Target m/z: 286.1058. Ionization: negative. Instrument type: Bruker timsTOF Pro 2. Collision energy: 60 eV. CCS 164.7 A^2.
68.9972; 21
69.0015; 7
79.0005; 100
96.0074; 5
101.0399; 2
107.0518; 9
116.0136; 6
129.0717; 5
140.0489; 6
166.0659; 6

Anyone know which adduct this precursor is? [M-H]-. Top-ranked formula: C14H16F3NO2. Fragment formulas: 140.0489 C10H6N-; 79.0005 C2HF2O-; 68.9972 C3HO2-. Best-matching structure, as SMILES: O=C(COCC(F)(F)F)NC1CC1Cc1ccccc1.
